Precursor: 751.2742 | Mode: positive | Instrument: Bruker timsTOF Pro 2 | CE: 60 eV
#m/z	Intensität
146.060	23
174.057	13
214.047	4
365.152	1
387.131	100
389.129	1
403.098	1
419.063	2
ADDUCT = [2M+Na]+
NEUTRAL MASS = 364.1423
FORMULA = C21H20N2O4
SMILES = O=C(O)C1CN(C(=O)CN2Cc3ccccc3C2=O)CC1c1ccccc1
